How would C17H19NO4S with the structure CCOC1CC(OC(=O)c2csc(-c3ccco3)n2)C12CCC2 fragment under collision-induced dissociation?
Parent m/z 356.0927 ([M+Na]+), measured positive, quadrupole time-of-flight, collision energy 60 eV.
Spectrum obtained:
65.0435 / 35
67.0556 / 110 = C5H7+
69.0713 / 30 = C5H9+
77.0388 / 1000 = C6H5+
81.0683 / 80
81.0716 / 33 = C6H9+
87.0084 / 43
91.0543 / 630 = C7H7+
93.0694 / 397 = C7H9+
95.0864 / 29 = C7H11+
100.0186 / 38
129.0695 / 58
146.0781 / 27
172.0621 / 60
